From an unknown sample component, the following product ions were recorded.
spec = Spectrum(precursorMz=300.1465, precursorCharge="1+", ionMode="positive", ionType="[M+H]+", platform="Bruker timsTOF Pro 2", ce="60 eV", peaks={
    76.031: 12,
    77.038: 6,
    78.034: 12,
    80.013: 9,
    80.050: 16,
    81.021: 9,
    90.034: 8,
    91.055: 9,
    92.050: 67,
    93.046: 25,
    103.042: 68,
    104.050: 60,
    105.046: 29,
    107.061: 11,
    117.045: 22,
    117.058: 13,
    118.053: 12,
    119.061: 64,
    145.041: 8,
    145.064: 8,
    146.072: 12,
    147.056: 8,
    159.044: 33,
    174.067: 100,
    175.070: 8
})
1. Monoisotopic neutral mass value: 299.1382
2. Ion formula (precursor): C15H18N5O2+
3. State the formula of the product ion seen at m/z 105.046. C6H5N2+
4. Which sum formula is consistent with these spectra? C15H17N5O2
5. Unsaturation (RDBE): 10
6. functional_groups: amide; pyrazole
7. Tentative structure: Cc1cc(CN(C)C(=O)c2cnn(C)c2-n2cccc2)no1
8. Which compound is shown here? N,1-dimethyl-N-[(5-methyl-1,2-oxazol-3-yl)methyl]-5-(1H-pyrrol-1-yl)-1H-pyrazole-4-carboxamide
